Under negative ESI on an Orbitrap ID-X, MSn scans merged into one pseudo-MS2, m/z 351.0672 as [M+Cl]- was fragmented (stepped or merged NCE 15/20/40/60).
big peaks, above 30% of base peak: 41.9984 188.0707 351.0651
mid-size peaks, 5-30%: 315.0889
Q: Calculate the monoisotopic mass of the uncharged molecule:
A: 316.0979
Q: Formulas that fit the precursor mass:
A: C17H17ClN2O2 (-0.2 ppm), C11H12N10S (+3.4 ppm), C15H21FO2S2 (+3.5 ppm); 26 CHNOPSFCl formulas within 5 ppm
Q: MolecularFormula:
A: C17H17ClN2O2
Q: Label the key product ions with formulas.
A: 41.9984 CNO-
Q: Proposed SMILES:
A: c1cccc2c1C(O)(CNC(=O)Nc1ccccc1Cl)CC2
